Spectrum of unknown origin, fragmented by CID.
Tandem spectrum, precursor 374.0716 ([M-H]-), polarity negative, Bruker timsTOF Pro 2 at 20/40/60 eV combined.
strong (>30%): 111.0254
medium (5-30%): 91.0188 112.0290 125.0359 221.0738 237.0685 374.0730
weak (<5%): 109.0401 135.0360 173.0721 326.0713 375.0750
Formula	C18H15ClFN3O3
Groups	amide; benzene ring; aryl fluoride; aryl chloride
Smiles	CCC(Oc1ccccc1F)C(=O)Nc1nonc1-c1ccc(Cl)cc1
Name	N-[4-(4-chlorophenyl)-1,2,5-oxadiazol-3-yl]-2-(2-fluorophenoxy)butanamide
